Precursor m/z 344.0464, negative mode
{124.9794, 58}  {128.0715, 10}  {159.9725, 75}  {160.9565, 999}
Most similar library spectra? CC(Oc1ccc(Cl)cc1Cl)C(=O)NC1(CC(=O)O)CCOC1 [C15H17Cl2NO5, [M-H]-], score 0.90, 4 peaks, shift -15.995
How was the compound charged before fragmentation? [M-H]-
If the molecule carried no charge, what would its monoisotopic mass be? 345.0535
MolecularFormula: C15H17Cl2NO4
Proper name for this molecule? (1RS,2SR)-2-[(2S)-2-(2,4-dichlorophenoxy)propanamido]cyclopentane-1-carboxylic acid
Write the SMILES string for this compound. CC(Oc1ccc(Cl)cc1Cl)C(=O)NC1CCCC1C(=O)O
Instrument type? Bruker timsTOF Pro 2
Which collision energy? 40 eV
CCS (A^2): 179.3
